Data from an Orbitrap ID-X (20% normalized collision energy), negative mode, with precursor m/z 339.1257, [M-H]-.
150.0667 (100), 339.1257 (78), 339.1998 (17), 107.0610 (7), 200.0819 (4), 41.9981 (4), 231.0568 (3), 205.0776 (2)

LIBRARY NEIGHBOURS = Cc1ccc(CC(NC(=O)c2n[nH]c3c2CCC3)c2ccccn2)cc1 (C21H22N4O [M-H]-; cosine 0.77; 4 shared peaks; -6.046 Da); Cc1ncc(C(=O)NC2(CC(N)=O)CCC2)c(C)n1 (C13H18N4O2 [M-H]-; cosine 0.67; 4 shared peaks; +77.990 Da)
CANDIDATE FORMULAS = C18H17FN4O2 (-1.7 ppm), C14H26Cl2N2O3 (+2.7 ppm), C13H20N6O3S (+3.6 ppm), C17H24O5S (-4.3 ppm), C13H20F4N4S (-4.4 ppm); 31 CHNOPSFCl formulas within 5 ppm
FORMULA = C18H17FN4O2
DIAGNOSTIC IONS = 41.9981 = cyanate
SMILES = c1cc(F)ccc1-c1nc(CCNC(=O)c2n[nH]c3c2CCC3)co1
